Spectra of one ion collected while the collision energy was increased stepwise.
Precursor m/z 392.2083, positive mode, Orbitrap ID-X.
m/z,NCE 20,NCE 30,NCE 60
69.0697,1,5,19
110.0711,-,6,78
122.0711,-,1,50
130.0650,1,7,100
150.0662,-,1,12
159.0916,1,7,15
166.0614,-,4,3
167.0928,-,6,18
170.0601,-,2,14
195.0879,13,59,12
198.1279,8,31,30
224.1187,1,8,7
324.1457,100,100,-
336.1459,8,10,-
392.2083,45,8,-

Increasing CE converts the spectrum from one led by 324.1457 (C17H18N5O2+) to one led by 130.0650 (C9H8N+).
- Fragmented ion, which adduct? [M+H]+
- Key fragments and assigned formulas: 324.1457 C17H18N5O2+, 198.1279 C14H16N+, 195.0879 C8H11N4O2+, 170.0601 C11H8NO+, 167.0928 C7H11N4O+, 159.0916 C10H11N2+, 150.0662 C7H8N3O+, 130.0650 C9H8N+
- Formula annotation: C22H25N5O2
- Best-matching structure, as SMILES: C1C2C(=O)NC(Cc3cnc[nH]3)C(=O)N2C2Nc3ccccc3C12C(C)(C)C=C
- Which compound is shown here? 3,12-Dihydroroquefortine
- Which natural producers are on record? Penicillium roqueforti, Penicillium hirsutum
